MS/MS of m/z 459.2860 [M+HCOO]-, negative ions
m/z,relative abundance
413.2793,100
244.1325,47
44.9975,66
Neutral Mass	414.2882
Formula	C25H38N2O3
Precursor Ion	C26H39N2O5-
Smiles	CC(C)C1CCC(C(=O)NC(Cc2ccccc2)C(=O)NCC2CCOCC2)CC1
Instrument	Orbitrap ID-X
Collision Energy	NCE 20
